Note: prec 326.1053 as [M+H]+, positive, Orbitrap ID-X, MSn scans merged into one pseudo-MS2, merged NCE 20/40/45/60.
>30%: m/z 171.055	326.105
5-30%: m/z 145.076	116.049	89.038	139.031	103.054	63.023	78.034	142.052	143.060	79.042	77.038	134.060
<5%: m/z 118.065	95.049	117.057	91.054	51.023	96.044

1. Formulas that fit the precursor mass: C10H17ClF5N3O (0.0 ppm), C18H16ClN3O (-0.5 ppm), C7H18ClF2N5O5 (+4.8 ppm); 26 CHNOPSFCl formulas within 5 ppm
2. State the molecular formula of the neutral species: C18H16ClN3O
3. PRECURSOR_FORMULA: C18H17ClN3O+
4. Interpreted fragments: 171.055 C10H7N2O+, 145.076 C9H9N2+, 139.031 C8H8Cl+, 116.049 C8H6N+, 89.038 C7H5+
5. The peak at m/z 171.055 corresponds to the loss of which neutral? C8H10ClN
6. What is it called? N-[2-(4-CHLOROPHENYL)ETHYL]-1-(PYRIDIN-3-YL)-1H-PYRROLE-2-CARBOXAMIDE
7. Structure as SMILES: O=C(NCCc1ccc(Cl)cc1)c1cccn1-c1cccnc1
